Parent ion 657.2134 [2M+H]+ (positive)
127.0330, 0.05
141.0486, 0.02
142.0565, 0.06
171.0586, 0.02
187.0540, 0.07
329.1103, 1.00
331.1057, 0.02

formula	C13H20N4O2S2
fragments	127.0330 C5H7N2S+
smiles	CC(C)Cn1cnc(S(=O)(=O)Nc2ncc(C(C)C)s2)c1
instrument	Bruker timsTOF Pro 2
collision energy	20/40/60 eV combined
ccs	256.3
